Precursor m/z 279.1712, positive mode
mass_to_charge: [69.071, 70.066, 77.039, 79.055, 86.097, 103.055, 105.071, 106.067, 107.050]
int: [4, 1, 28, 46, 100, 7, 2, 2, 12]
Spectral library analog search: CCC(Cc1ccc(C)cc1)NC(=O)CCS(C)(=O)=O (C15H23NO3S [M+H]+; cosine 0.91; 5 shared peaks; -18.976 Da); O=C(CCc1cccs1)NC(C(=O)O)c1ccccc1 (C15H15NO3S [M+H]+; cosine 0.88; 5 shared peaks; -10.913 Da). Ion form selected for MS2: [M+H]+. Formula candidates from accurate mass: C15H22N2O3 (+3.2 ppm), C9H23N6O2P (+6.9 ppm), C8H19FN8O2 (+8.7 ppm); 14 CHNOPSFCl formulas within 10 ppm. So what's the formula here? C15H22N2O3. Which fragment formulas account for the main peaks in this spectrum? 86.097 C5H12N+; 79.055 C6H7+; 77.039 C6H5+. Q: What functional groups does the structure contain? carboxylic acid; amide; primary amine; benzene ring. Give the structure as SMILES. c1(C(CC(=O)O)NC(=O)C(N)(CC)CC)ccccc1. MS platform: Bruker timsTOF Pro 2. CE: 60 eV. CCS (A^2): 167.3.
